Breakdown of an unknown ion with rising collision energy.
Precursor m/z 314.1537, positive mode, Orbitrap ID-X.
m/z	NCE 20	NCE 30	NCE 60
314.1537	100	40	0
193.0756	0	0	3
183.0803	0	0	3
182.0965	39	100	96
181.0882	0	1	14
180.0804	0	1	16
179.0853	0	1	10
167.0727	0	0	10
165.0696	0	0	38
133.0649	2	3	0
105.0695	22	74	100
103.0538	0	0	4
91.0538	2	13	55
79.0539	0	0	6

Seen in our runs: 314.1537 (C22H20NO+) tops the low-energy scan, 105.0695 (C8H9+) tops the high-energy scan.
{"adduct": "[M+H]+", "fragments": "182.0965 C13H12N+, 181.0882 C13H11N+, 180.0804 C13H10N+, 165.0696 C13H9+, 105.0695 C8H9+, 91.0538 C7H7+", "formula": "C22H19NO", "smiles": "O=C(CCc1ccccc1)Nc1ccc2c(c1)Cc1ccccc1-2"}
